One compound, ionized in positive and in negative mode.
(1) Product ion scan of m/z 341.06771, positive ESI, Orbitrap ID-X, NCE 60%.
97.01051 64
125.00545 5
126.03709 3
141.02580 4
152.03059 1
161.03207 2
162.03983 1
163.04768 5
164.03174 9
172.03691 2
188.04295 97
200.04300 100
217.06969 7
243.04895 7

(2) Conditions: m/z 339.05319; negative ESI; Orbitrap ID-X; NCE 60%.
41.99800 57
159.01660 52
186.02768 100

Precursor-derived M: 340.0604 from 341.06771 as [M+H]+; 340.0605 from 339.05319 as [M-H]-.
Formula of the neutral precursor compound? C14H11F3N4OS. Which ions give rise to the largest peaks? from the [M-H]- precursor, 186.02768 C7H3F3N3-; 41.99800 CNO-. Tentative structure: c1sccc1CC(=O)NCc1nnc2cc(C(F)(F)F)ccn12.
